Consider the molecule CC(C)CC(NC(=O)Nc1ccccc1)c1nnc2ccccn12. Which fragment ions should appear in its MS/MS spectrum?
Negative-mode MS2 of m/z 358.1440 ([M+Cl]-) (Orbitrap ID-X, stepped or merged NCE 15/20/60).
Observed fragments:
92.0498,113
118.0402,29
172.0380,203
173.0384,85
229.1086,216
322.1669,268
358.1442,999
